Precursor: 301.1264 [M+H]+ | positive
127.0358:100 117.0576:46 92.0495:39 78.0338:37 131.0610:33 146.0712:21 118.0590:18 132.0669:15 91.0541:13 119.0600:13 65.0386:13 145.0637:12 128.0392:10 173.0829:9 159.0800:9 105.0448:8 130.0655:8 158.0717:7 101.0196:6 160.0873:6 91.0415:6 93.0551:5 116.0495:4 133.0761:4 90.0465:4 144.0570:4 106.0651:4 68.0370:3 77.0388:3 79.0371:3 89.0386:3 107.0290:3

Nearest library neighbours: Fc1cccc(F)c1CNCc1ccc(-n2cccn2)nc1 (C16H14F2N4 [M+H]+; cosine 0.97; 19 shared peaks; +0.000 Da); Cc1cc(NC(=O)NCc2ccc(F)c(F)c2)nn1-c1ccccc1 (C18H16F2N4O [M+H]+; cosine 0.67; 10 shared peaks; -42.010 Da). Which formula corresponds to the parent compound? C16H14F2N4. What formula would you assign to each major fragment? 146.0712 C8H8N3+, 127.0358 C7H5F2+, 92.0495 C6H6N+, 91.0541 C7H7+, 78.0338 C5H4N+. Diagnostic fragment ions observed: 91.0541 = benzyl/tropylium. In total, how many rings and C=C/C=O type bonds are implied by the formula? 11. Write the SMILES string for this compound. Fc1ccc(F)c(CNCc2ccc(-n3cccn3)nc2)c1. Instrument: Bruker timsTOF Pro 2. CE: 60 eV. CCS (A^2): 163.3.
